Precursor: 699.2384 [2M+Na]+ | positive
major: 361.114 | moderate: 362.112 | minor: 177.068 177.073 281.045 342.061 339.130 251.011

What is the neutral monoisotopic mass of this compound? 338.1242. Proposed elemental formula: C17H17F3N2O2. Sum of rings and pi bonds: 9. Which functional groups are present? amide; alcohol; benzene ring; pyrrolidine; trifluoromethyl. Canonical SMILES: Cc1[nH]ccc1C(=O)N1CC(O)CC1c1cccc(C(F)(F)F)c1. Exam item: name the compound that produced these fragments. 1-(2-methyl-1H-pyrrole-3-carbonyl)-5-[3-(trifluoromethyl)phenyl]pyrrolidin-3-ol. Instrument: Bruker timsTOF Pro 2. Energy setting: 60 eV. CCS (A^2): 246.4.
